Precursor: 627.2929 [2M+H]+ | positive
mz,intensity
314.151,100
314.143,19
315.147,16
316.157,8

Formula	C17H19N3O3
Smiles	CCn1cc(C(=O)Nc2ccc(CC(=O)O)cc2)c(C2CC2)n1
Instrument	Bruker timsTOF Pro 2
Collision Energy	20 eV
